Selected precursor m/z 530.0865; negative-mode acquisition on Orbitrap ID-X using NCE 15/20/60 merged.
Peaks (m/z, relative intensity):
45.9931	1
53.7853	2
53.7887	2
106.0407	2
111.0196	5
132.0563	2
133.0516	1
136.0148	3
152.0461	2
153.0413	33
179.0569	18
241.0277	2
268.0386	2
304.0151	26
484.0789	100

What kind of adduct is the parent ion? [M+HCOO]-. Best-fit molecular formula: C20H17Cl2N9O2. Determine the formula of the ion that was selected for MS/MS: C21H18Cl2N9O4-. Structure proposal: Nc1nc(NCCNc2ncc(-n3ccnc3)c(-c3ccc(Cl)cc3Cl)n2)ccc1[N+](=O)[O-].
